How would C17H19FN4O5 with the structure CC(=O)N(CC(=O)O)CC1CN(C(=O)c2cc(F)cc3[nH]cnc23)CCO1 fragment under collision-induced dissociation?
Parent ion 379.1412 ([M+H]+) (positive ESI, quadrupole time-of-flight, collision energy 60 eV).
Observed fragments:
high, over 30%:
163.0304 135.0357
mid, 5 to 30%:
162.0462 108.0245
low, up to 5%:
206.0737
CCS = 183.2
